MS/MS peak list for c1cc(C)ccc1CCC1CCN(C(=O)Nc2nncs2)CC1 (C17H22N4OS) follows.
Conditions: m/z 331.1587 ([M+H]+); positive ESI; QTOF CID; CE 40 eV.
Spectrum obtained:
#1 [77.038, 26]
#2 [79.054, 35]
#3 [91.054, 28]
#4 [103.054, 25]
#5 [105.070, 1000]
#6 [119.086, 61]
#7 [127.992, 61]
#8 [131.086, 381]
#9 [143.086, 66]
#10 [145.102, 224]
#11 [157.102, 36]
#12 [159.117, 86]
#13 [185.133, 61]
#14 [204.175, 56]
#15 [230.155, 32]
Ion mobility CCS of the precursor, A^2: 188.5
